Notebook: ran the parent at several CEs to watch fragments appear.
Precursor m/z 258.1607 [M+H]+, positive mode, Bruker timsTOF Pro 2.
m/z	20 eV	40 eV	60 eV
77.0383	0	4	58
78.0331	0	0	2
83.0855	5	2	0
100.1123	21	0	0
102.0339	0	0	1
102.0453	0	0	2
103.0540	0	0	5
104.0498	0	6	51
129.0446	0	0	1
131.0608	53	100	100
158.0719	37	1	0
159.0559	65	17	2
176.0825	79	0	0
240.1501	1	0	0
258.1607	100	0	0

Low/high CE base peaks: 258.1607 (C15H20N3O+) / 131.0608 (C8H7N2+).
Q: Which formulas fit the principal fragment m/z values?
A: 176.0825 C9H10N3O+, 159.0559 C9H7N2O+, 158.0719 C9H8N3+, 131.0608 C8H7N2+, 100.1123 C6H14N+, 77.0383 C6H5+
Q: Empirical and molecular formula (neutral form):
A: C15H19N3O
Q: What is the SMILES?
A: O=C(Cc1n[nH]c2ccccc12)NC1CCCCC1
Q: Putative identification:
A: N-cyclohexyl-2-(1H-indazol-3-yl)acetamide
